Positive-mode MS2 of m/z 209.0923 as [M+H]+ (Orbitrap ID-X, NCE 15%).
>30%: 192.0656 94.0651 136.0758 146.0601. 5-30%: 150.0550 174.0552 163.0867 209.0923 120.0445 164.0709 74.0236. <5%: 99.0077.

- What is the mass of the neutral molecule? 208.0848
- Neutral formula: C10H12N2O3
- Fragment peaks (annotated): 192.0656 C10H10NO3+, 136.0758 C8H10NO+, 94.0651 C6H8N+
- Detected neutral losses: H3N (ammonia) to 192.0656
- Is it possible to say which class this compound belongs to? Carbonyl compounds
- Name: kynurenine
- Output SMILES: c1cccc(N)c1C(=O)CC(N)C(=O)O
- Reported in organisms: Homo sapiens
